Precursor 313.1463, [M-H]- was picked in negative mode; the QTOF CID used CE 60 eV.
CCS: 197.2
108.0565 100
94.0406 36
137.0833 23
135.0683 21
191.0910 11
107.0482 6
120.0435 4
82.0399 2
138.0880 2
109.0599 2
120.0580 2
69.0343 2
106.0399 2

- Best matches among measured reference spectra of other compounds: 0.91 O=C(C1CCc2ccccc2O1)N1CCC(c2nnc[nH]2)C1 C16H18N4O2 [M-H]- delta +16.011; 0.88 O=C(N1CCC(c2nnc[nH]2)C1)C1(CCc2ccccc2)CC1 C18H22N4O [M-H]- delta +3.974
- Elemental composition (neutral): C17H19FN4O
- Elemental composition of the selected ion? C17H18FN4O-
- Give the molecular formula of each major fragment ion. 137.0833 C6H9N4-; 108.0565 C5H6N3-; 94.0406 C4H4N3-
- Groups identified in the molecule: amide; benzene ring; pyrrolidine; aryl fluoride
- Candidate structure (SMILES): C1CC(c2nnc[nH]2)CN1C(=O)C1CCC1c1ccc(F)cc1
- Record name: 3-{1-[2-(4-fluorophenyl)cyclobutanecarbonyl]pyrrolidin-3-yl}-4H-1,2,4-triazole
